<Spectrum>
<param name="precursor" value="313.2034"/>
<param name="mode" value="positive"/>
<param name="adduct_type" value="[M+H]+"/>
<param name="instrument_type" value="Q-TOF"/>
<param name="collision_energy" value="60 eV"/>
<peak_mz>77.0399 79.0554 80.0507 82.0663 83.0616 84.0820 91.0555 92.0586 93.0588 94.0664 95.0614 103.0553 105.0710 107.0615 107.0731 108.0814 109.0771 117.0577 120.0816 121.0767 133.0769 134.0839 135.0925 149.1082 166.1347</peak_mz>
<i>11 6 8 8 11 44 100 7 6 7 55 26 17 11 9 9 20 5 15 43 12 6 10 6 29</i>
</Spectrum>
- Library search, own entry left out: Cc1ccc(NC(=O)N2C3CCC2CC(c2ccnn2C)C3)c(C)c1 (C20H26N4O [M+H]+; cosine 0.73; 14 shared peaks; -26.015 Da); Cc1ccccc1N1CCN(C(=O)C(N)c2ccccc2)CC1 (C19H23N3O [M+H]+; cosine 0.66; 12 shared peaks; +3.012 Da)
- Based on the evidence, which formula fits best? C18H24N4O
- Suggested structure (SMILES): Cn1nccc1C1CCN(C(=O)C(CN)c2ccccc2)CC1
